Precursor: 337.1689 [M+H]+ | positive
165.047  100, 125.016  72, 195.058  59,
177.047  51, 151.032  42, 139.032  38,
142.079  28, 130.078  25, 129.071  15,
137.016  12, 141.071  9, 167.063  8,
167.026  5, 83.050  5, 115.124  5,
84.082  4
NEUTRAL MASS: 336.1605
CANDIDATE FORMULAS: C18H25ClN2O2 (+3.5 ppm), C13H25FN4O3S (-4.5 ppm), C11H19F3N8O (-5.3 ppm), C21H21FN2O (-6.4 ppm), C12H20N10S (+6.9 ppm); 42 CHNOPSFCl formulas within 10 ppm
FORMULA: C18H25ClN2O2
FRAGMENTS: 195.058 C11H12ClO+, 165.047 C10H10Cl+, 125.016 C7H6Cl+
DIAGNOSTIC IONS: 125.016 = chlorobenzyl
GROUPS: amide, secondary amine, benzene ring, pyrrolidine, aryl chloride
SMILES: CNCC1CCN(C(=O)C2(c3cccc(Cl)c3)CCOCC2)C1
NAME: ({1-[4-(3-chlorophenyl)oxane-4-carbonyl]pyrrolidin-3-yl}methyl)(methyl)amine
INSTRUMENT: Bruker timsTOF Pro 2
COLLISION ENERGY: 40 eV
CCS: 175.4
